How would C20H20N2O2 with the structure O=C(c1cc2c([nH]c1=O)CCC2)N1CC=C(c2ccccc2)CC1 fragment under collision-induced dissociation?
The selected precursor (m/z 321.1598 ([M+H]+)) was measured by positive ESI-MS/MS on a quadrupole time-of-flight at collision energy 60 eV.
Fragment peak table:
high: m/z 128.062, 162.056
mid: m/z 77.039, 79.055, 91.054, 106.066, 127.055, 134.060
Ion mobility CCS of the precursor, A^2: 183.0
